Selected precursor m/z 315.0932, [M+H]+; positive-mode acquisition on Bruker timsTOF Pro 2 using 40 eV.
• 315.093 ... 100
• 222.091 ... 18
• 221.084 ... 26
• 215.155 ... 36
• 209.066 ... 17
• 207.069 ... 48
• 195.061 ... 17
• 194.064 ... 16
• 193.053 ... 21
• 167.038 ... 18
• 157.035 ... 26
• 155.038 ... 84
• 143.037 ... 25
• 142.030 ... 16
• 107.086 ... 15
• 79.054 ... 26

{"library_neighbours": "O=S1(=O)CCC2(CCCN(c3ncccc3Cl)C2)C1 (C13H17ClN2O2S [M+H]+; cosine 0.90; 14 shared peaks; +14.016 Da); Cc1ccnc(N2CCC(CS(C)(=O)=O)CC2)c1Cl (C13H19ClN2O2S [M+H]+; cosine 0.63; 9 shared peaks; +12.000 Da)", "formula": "C14H19ClN2O2S", "smiles": "Cc1ccnc(N2CCCC3(CCS(=O)(=O)C3)C2)c1Cl"}
